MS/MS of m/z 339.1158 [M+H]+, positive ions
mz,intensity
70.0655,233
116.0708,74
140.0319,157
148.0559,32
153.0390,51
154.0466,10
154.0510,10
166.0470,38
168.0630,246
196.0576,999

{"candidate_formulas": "C8H18ClF3N6O3 (+1.3 ppm), C16H16F2N2O4 (+2.1 ppm), C13H24Cl2N4S (-4.0 ppm), C11H16F6N2O3 (+6.0 ppm), C7H15F5N8S (+7.3 ppm); 82 CHNOPSFCl formulas within 10 ppm", "formula": "C16H16F2N2O4", "diagnostic_ions": "70.0655 = pyrrolinium (proline/pyrrolidine immonium)", "rdbe": "9", "smiles": "O=C(O)C1CCCN1C(=O)C1CCN(c2ccc(F)c(F)c2)C1=O", "instrument": "Bruker timsTOF Pro 2", "collision_energy": "40 eV", "ccs": "175.2"}
